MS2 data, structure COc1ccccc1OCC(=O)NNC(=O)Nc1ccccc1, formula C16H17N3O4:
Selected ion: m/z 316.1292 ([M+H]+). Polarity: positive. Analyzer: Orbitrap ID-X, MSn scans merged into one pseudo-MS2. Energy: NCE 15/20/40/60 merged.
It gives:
43.0178 15 C2H3O+
51.0229 2
55.0290 47 C2H3N2+
66.0463 3 C5H6+
73.0394 100 C2H5N2O+
77.0385 2 C6H5+
94.0412 4 C6H6O+
94.0649 5 C6H8N+
109.0283 2 C6H5O2+
121.0283 4 C7H5O2+
122.0360 10 C7H6O2+
124.0516 2
137.0596 12 C8H9O2+
197.0920 87 C9H13N2O3+
216.0996 3
260.0897 2
